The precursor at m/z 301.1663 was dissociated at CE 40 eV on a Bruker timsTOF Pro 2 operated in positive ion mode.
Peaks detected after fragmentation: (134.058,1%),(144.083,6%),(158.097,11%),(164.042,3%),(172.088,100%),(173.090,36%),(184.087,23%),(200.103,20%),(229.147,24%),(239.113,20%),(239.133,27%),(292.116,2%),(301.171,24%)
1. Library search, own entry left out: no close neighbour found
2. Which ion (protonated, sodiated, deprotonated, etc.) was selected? [M+H]+
3. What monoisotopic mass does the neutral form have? 300.1586
4. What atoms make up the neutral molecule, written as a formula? C16H20N4O2
5. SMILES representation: COCC(=O)N1CCC(c2cc(-c3ccncc3)[nH]n2)CC1
6. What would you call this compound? 2-methoxy-1-{4-[5-(pyridin-4-yl)-1H-pyrazol-3-yl]piperidin-1-yl}ethan-1-one
